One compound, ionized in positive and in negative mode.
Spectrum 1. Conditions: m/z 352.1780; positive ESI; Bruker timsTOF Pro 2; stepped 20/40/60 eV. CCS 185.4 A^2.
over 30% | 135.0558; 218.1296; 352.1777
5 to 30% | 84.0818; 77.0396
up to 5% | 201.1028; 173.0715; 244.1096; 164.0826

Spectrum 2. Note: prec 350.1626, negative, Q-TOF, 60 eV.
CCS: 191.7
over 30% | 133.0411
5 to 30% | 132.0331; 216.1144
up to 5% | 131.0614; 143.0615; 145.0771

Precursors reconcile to 351.1707 from 352.1780 as [M+H]+, 351.1699 from 350.1626 as [M-H]-.
{"formula": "C19H21N5O2", "fragments": "from the [M-H]- precursor, 216.1144 C12H14N3O-, 133.0411 C7H5N2O-", "smiles": "C1Cc2[nH]nc(C(=O)N3CCC(n4c(=O)[nH]c5ccccc54)CC3)c2C1", "name": "1-(1-{1H,4H,5H,6H-cyclopenta[c]pyrazole-3-carbonyl}piperidin-4-yl)-2,3-dihydro-1H-1,3-benzodiazol-2-one"}
